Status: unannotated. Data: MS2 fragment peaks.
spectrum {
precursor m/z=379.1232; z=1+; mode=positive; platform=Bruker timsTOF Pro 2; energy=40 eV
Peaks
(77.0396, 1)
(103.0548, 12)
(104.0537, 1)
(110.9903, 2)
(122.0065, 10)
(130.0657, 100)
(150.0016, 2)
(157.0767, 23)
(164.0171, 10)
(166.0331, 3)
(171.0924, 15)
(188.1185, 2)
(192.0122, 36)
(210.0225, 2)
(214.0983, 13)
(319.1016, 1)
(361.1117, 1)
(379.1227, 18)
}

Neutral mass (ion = [M+H]+): 379.1232 - 1.0073 = 378.1159 Da.
formula_candidates=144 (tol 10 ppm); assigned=C20H18N4O2S; error=+2.3 ppm; rdbe=14
The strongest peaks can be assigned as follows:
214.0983 C12H12N3O+, loss of C8H7NOS
192.0122 C9H6NO2S+, loss of C11H13N3
171.0924 C11H11N2+, loss of C9H8N2O2S
166.0331 C8H8NOS+, loss of C12H11N3O
164.0171 C8H6NOS+, loss of C12H13N3O
157.0767 C10H9N2+, loss of C10H10N2O2S
122.0065 C6H4NS+, loss of C14H15N3O2
Substructure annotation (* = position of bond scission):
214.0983 *C(=O)NCc1ccccc1-n1ccnc1C
192.0122 *C(=O)c1nc(-c2cccs2)oc1C
171.0924 *Cc1ccccc1-n1ccnc1C
166.0331 *c1nc(-c2cccs2)oc1C
Formula C20H18N4O2S - structure Cc1oc(-c2cccs2)nc1C(=O)NCc1ccccc1-n1ccnc1C.
